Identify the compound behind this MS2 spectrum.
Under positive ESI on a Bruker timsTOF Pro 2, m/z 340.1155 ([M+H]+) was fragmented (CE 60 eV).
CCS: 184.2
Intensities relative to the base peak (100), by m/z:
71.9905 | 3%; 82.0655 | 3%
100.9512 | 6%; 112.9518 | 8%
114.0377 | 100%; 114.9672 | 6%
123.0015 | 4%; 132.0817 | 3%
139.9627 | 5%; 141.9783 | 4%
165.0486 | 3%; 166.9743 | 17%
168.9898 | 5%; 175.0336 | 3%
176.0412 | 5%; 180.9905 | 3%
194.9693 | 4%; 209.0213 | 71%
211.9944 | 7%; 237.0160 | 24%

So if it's [M+H]+, the molecule itself is 340.1155 - 1.0073 = 339.1082 Da.
Formula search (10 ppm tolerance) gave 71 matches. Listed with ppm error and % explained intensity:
C15H21N3O2S2 +2.1 ppm, 100%
C13H26NO3PS2 -2.8 ppm, 93%
C14H23ClFNO3S +3.3 ppm, 89%
C14H26ClNO2S2 -3.3 ppm, 88%
C13H23FNO4PS +3.8 ppm, 89%
C15H21N3O2S2 accounts for the largest share of fragment intensity and is selected (+2.1 ppm, RDBE 7).
Going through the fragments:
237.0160 C10H9N2OS2+, loss of C5H13NO
211.9944 C7H6N3OS2+, loss of C8H16O
209.0213 C9H9N2S2+, loss of C6H13NO2
168.9898 C6H5N2S2+, loss of C9H17NO2
166.9743 C6H3N2S2+, loss of C9H19NO2
Suggested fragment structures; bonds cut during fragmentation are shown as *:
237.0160 *C(=O)c1cc2sc(N3CCCC3)nc2s1
209.0213 *c1cc2sc(N3CCCC3)nc2s1
The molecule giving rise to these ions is CCC(CCO)NC(=O)c1cc2sc(N3CCCC3)nc2s1 (C15H21N3O2S2).
